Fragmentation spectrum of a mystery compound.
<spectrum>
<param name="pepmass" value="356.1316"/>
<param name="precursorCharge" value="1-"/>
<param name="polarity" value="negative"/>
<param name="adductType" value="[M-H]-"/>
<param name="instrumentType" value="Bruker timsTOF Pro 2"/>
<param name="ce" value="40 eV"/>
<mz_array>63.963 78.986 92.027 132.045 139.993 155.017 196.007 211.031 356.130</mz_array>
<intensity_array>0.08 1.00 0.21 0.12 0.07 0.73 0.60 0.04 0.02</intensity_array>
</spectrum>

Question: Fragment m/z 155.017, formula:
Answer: C7H7O2S-
Question: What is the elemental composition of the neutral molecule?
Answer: C20H23NO3S
Question: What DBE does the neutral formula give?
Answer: 10
Question: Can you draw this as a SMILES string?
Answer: CS(=O)(=O)c1cccc(C(=O)NCC2(c3ccccc3)CCCC2)c1
Question: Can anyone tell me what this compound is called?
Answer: 3-methanesulfonyl-N-[(1-phenylcyclopentyl)methyl]benzamide
